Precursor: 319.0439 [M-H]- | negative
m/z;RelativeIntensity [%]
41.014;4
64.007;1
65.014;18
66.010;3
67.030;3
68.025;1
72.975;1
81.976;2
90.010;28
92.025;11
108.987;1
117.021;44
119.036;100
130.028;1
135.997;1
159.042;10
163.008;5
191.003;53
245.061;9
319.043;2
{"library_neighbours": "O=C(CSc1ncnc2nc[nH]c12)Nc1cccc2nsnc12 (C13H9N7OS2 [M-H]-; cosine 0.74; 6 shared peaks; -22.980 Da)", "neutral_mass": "320.0514", "formula": "C12H12N6OS2", "precursor_ion": "C12H11N6OS2-", "fragments": "191.003 C7H3N4OS-, 163.008 C6H3N4S-, 119.036 C5H3N4-, 117.021 C5HN4-", "smiles": "Cc1nc(NC(=O)CSc2ncnc3nc[nH]c23)sc1C", "instrument": "Orbitrap ID-X, MSn scans merged into one pseudo-MS2", "collision_energy": "stepped or merged NCE 20/30/40/60"}
